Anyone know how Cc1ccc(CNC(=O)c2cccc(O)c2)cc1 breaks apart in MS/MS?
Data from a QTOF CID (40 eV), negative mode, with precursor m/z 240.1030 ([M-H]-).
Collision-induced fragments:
tall [> 30 %]	93.035, 92.028
medium [5–30 %]	136.040, 118.030
